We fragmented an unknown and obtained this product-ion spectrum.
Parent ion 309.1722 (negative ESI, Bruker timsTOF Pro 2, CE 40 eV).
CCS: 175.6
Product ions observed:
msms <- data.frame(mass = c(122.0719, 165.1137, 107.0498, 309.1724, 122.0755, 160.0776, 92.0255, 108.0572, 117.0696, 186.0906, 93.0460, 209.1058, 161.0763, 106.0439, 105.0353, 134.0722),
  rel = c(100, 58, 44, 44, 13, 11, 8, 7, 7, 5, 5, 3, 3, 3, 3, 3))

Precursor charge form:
[M-H]-
Molecular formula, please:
C18H22N4O
What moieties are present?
amide, tertiary amine, benzene ring, piperazine, imidazole
Predicted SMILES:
c12cccc(C(=O)N3CCN(C)C(c4ncc[nH]4)C3)c1CCC2
